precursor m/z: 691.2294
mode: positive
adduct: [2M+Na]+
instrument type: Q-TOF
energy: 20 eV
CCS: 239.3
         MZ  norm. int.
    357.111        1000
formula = C14H18N6O2S
precursor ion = C28H36N12NaO4S2+
fragments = 357.111 C14H18N6NaO2S+
rdbe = 9
